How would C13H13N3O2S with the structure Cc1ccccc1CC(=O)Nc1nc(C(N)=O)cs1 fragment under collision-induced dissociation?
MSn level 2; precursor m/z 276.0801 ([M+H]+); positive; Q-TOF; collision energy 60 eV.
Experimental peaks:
intense (>30%) | 126.997; 105.070; 77.040
moderate (5-30%) | 103.055; 99.002; 79.055; 71.991
